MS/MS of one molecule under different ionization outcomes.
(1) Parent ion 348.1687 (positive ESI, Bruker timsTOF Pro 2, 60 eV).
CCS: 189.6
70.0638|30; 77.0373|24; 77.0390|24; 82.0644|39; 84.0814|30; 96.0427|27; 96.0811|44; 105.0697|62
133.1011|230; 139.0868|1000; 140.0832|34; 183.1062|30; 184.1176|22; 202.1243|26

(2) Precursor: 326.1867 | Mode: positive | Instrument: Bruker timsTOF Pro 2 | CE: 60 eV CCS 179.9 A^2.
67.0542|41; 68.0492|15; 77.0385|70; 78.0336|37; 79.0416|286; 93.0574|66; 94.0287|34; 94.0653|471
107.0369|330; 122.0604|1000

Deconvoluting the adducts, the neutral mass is 325.1795 from 348.1687 as [M+Na]+; 325.1794 from 326.1867 as [M+H]+.
Write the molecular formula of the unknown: C19H23N3O2. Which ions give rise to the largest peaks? from the [M+Na]+ precursor, 139.0868 C7H11N2O+; 133.1011 C10H13+; 105.0697 C8H9+; 96.0811 C6H10N+; 82.0644 C5H8N+. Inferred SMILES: c1cccc(C2C(CNC(=O)c3cc[nH]c3CC)CC(=O)N2C)c1. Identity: 2-ethyl-N-{[(2R,3S)-1-methyl-5-oxo-2-phenylpyrrolidin-3-yl]methyl}-1H-pyrrole-3-carboxamide.
